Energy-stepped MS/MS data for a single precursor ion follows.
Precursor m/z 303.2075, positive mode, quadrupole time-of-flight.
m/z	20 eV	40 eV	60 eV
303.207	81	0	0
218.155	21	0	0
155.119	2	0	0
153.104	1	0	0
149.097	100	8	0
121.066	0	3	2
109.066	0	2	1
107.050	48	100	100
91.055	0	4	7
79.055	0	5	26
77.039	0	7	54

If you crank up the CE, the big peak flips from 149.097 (C10H13O+) to 107.050 (C7H7O+).
adduct	[M+H]+
fragments	218.155 C14H20NO+; 149.097 C10H13O+; 107.050 C7H7O+; 79.055 C6H7+; 77.039 C6H5+
formula	C18H26N2O2
name	N-cyclopropyl-1-{[2-(propan-2-yloxy)phenyl]methyl}pyrrolidine-2-carboxamide
smiles	CC(C)Oc1ccccc1CN1CCCC1C(=O)NC1CC1
